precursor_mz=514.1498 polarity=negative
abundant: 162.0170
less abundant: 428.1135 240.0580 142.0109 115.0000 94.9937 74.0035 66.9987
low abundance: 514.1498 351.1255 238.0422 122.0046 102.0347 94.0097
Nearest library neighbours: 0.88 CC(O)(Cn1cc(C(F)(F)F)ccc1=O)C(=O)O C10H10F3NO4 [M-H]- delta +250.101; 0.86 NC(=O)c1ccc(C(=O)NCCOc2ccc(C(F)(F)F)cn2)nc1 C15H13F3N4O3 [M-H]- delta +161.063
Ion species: [M-H]-
Based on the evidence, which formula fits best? C27H25ClF3N3O2
Which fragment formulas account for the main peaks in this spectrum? 162.0170 C6H3F3NO-, 142.0109 C6H2F2NO-, 122.0046 C6HFNO-, 102.0347 C7H4N-, 74.0035 C5N-
Index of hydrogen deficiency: 15
Structure, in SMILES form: c1(C#N)cccc(C(Cc2ccc(Cl)cc2)C(C)NC(=O)C(C)(C)Oc2ccc(C(F)(F)F)cn2)c1
Which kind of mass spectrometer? Orbitrap ID-X, MSn scans merged into one pseudo-MS2
Collision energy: stepped or merged NCE 15/20/40/60
